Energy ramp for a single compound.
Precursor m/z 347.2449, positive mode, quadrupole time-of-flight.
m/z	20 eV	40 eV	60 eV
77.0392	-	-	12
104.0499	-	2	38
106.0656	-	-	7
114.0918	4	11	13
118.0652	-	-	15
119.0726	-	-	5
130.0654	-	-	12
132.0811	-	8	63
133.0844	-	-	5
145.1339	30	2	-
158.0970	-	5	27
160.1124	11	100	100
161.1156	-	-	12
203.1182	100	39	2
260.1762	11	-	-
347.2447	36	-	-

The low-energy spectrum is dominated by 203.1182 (C12H15N2O+), the high-energy spectrum by 160.1124 (C11H14N+).
Q: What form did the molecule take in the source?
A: [M+H]+
Q: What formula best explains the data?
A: C19H30N4O2
Q: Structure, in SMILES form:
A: C1CCC(NC(=O)N(C)CCN2CCOCC2)CN1c1ccccc1
Q: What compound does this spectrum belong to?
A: 3-methyl-3-[2-(morpholin-4-yl)ethyl]-1-(1-phenylpiperidin-3-yl)urea
